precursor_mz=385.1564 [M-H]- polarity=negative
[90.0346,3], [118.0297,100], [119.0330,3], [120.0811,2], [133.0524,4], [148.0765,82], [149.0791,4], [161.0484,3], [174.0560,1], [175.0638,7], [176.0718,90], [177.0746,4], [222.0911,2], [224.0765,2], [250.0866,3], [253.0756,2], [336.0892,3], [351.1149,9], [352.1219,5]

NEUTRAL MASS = 386.1630
CANDIDATE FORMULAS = C24H22N2O3 (+1.6 ppm), C14H20F6N6 (-4.4 ppm), C24H22F4 (-5.4 ppm), C16H29ClF2N2O2S (+7.9 ppm), C20H18N8O (+8.6 ppm); 103 CHNOPSFCl formulas within 10 ppm
FORMULA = C24H22N2O3
SMILES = COc1cc(C)c(NC(=O)c2cccc(Oc3ccc(C#N)cc3)c2)c(C)c1C
INSTRUMENT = Bruker timsTOF Pro 2
COLLISION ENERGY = 60 eV
CCS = 208.0
